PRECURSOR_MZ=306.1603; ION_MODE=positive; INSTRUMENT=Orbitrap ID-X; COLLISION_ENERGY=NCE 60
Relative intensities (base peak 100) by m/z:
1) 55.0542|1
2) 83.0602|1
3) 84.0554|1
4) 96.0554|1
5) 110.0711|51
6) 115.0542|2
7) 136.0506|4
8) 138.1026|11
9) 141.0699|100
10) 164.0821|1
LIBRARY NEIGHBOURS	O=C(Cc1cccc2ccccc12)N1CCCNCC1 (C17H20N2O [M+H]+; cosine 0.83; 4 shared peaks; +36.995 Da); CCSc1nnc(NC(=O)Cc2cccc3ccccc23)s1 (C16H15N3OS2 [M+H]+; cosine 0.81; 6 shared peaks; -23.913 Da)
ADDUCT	[M+H]+
CANDIDATE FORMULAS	C19H19N3O (+0.7 ppm), C9H17F2N9O (+2.0 ppm), C11H23N5O3S (+2.8 ppm), C7H22F2N7O2P (-3.4 ppm), C17H24NO2P (-4.7 ppm); 11 CHNOPSFCl formulas within 5 ppm
FORMULA	C19H19N3O
RDBE	12
SMILES	O=C(Cc1ccc2ccccc2c1)Nc1cc(C2CCC2)[nH]n1
NAME	CDK5 inhibitor 20-223
